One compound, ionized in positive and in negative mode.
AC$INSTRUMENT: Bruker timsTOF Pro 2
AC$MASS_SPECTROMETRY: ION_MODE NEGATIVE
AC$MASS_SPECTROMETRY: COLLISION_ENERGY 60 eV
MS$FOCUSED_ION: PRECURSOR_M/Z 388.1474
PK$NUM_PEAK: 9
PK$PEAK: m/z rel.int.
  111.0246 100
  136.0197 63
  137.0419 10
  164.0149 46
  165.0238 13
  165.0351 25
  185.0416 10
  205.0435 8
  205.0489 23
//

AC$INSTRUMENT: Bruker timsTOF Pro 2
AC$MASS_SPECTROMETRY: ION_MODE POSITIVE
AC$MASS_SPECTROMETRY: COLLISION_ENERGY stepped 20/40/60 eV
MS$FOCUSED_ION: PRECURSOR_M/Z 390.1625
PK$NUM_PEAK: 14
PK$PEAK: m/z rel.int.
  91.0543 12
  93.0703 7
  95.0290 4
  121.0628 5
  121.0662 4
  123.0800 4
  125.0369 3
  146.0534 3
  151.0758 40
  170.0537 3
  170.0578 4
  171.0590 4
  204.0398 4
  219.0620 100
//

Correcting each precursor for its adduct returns 389.1547 from 388.1474 as [M-H]-; 389.1552 from 390.1625 as [M+H]+.
formula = C20H21F2N3O3
fragments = from the [M-H]- precursor, 205.0489 C12H7F2O-, 165.0351 C12H5O-, 164.0149 C8H3FNO2-, 111.0246 C6H4FO-
smiles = CCN1CCN(C(=O)NCc2ccc(Oc3ccccc3F)c(F)c2)CC1=O
